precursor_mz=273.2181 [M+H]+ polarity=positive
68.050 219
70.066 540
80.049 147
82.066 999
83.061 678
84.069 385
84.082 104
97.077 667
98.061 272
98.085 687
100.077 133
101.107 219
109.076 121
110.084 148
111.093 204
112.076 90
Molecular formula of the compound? C14H28N2O3
Elucidated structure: CCOCC(=O)N1CCN(CC(O)C(C)(C)C)CC1
MS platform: Bruker timsTOF Pro 2
Collision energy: 60 eV
Collision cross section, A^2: 171.9
